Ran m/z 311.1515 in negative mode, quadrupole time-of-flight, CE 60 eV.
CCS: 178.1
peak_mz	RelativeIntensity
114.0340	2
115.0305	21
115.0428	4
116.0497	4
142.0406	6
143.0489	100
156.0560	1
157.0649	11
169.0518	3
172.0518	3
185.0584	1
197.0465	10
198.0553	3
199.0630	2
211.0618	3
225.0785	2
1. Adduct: [M-H]-
2. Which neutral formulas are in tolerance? C8H22FN8O2P (+0.1 ppm), C17H20N4O2 (+0.5 ppm), C13H25FO7 (+1.1 ppm), C9H21FN6O5 (+9.7 ppm); 31 CHNOPSFCl formulas within 10 ppm
3. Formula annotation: C17H20N4O2
4. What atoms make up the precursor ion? C17H19N4O2-
5. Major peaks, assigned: 197.0465 C10H5N4O-, 143.0489 C10H7O-, 142.0406 C8H4N3-, 116.0497 C8H6N-, 115.0428 C8H5N-
6. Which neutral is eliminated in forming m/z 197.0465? C7H14O
7. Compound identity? 9-[3-(1H-1,2,4-triazol-5-yl)benzoyl]-6-oxa-9-azaspiro[4.5]decane
8. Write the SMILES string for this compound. O=C(c1cccc(-c2ncn[nH]2)c1)N1CCOC2(CCCC2)C1
